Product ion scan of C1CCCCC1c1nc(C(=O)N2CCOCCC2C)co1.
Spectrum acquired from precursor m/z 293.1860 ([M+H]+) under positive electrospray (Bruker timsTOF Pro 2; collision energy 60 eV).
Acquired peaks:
{"ions": [[96.009, 999, "C4H2NO2+"], [95.086, 517], [150.092, 505, "C9H12NO+"], [83.086, 461, "C6H11+"], [95.025, 342, "C4H3N2O+"], [177.103, 335, "C10H13N2O+"], [178.087, 229, "C10H12NO2+"], [80.050, 220, "C5H6N+"], [122.097, 195, "C8H12N+"], [93.070, 103], [81.071, 85, "C6H9+"], [79.055, 70, "C6H7+"]]}
CCS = 173.1
